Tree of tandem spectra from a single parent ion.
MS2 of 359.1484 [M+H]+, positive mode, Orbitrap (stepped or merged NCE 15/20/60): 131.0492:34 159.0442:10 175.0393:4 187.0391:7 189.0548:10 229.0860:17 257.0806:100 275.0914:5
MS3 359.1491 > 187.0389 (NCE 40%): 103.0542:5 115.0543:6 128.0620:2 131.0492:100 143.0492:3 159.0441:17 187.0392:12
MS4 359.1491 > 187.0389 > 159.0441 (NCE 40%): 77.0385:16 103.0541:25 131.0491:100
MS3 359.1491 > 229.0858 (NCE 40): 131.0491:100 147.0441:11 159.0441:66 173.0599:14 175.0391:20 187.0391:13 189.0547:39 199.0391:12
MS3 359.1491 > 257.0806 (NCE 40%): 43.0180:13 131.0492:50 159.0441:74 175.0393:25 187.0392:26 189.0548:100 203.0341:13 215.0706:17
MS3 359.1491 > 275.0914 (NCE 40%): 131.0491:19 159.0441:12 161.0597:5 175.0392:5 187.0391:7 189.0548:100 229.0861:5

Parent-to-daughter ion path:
C20H23O6+ -(C9H16O3)-> C11H7O3+ -(CO)-> C10H7O2+
C20H23O6+ -(C6H10O3)-> C14H13O3+
C20H23O6+ -(C5H10O2)-> C15H13O4+
C20H23O6+ -(C5H8O)-> C15H15O5+
{"formula": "C20H22O6", "smiles": "O(C(=O)CC(C)C)C1C(=C)COC1c1c(OC)ccc2ccc(=O)oc12"}
